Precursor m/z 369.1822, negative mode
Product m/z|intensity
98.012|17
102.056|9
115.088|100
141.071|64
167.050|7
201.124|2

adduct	[M-H]-
neutral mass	370.1893
candidate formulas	C21H26N2O4 (+0.6 ppm), C19H31O5P (-3.9 ppm), C21H26F4O (-6.8 ppm), C9H23F5N8O2 (+8.3 ppm), C17H36ClO2PS (+8.8 ppm); 61 CHNOPSFCl formulas within 10 ppm
formula	C21H26N2O4
fragments	167.050 C12H7O-, 141.071 C11H9-, 115.088 C5H11N2O-, 102.056 C4H8NO2-
smiles	O=C(O)C(C)CNC(=O)C(NC(=O)Cc1ccc2ccccc2c1)C(C)C
instrument	Bruker timsTOF Pro 2
collision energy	60 eV
ccs	188.5
